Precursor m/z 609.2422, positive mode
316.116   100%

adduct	[2M+Na]+
neutral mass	293.1263
formula	C15H19NO5
instrument	Bruker timsTOF Pro 2
collision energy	20 eV
ccs	231.0
